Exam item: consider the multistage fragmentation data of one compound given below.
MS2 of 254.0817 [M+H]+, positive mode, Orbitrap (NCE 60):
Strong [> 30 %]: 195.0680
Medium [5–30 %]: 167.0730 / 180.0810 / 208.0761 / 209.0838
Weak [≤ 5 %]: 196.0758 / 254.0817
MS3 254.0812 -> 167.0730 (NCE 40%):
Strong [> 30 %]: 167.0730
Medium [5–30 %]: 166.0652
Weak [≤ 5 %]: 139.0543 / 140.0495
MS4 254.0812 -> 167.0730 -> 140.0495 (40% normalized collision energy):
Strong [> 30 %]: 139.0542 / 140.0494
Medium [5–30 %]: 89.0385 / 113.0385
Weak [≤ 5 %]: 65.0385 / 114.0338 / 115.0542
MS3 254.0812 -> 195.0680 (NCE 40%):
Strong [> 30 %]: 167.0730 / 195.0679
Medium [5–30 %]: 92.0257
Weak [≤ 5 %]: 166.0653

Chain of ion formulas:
C15H12NO3+ -(C3H3O3)-> C12H9N+ -(C2H3)-> C10H6N+
C15H12NO3+ -(C2H3O2)-> C13H9NO+
What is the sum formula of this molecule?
C15H11NO3
Q: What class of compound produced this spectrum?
Benzoquinolines
What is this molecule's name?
Cridanimod
Structure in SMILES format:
c1cccc2c1c(=O)c1ccccc1n2CC(=O)O
